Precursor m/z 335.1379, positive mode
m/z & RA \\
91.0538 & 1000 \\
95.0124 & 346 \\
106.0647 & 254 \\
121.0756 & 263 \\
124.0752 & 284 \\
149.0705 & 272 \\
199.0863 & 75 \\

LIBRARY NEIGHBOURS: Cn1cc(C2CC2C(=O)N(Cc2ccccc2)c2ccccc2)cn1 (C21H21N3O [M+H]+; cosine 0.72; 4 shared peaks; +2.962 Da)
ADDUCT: [M+H]+
CANDIDATE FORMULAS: C15H19ClN6O (-0.8 ppm), C16H22F3O2P (-1.0 ppm), C20H18N2O3 (-3.3 ppm); 32 CHNOPSFCl formulas within 5 ppm
FORMULA: C20H18N2O3
DIAGNOSTIC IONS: 91.0538 = benzyl/tropylium
SMILES: Cc1ccc(NC(=O)c2ccco2)cc1NC(=O)Cc1ccccc1
INSTRUMENT: Orbitrap ID-X
COLLISION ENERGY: NCE 60%
